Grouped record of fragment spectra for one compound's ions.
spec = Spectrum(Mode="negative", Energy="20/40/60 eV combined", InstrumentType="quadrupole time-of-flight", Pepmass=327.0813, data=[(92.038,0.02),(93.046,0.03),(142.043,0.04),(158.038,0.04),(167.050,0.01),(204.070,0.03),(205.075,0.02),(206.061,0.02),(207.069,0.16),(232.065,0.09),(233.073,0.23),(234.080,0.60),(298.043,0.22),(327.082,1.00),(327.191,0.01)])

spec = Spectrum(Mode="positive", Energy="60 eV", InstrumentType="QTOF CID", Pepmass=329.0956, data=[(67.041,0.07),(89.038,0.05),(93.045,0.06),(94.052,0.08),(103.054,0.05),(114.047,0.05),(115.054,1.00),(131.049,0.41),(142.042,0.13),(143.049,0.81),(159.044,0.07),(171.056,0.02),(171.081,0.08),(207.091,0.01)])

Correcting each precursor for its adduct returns 328.0886 from 327.0813 as [M-H]-; 328.0883 from 329.0956 as [M+H]+.
What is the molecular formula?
C17H16N2O3S
Write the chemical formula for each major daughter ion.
from the [M-H]- precursor, 298.043 C15H10N2O3S-, 142.043 C10H6O-
Best-matching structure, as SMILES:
S(=O)(=O)(Nc1ccncc1)c1ccc2cc(OCC)ccc2c1
